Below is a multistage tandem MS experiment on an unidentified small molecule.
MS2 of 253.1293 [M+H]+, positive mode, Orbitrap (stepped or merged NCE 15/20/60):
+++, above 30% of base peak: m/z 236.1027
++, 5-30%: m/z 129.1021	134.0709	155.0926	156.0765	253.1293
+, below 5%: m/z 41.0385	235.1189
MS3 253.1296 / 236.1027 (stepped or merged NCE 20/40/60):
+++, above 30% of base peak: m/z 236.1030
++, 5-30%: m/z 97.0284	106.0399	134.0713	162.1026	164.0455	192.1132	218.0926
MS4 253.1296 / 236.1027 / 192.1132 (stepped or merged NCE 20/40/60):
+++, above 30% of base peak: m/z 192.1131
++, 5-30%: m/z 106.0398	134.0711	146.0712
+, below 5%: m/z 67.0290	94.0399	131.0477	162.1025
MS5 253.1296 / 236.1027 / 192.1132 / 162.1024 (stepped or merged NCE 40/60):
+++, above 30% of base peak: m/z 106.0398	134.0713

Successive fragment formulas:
C11H17N4O3+, minus H3N gives C11H14N3O3+, minus CO2 gives C10H14N3O+, minus CH2O gives C9H12N3+
{"formula": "C11H16N4O3", "smiles": "c1c(NC(=O)C2CCOC2)c(C(N)=O)nn1CC"}
